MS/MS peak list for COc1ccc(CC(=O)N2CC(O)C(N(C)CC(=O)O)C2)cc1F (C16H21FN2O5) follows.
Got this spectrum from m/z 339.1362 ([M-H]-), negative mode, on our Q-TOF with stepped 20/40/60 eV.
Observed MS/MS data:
strong (>30%): 173.093 339.137
medium (5-30%): 124.033 127.087 150.012 151.020 236.074 280.124
Ion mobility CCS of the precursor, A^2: 186.3
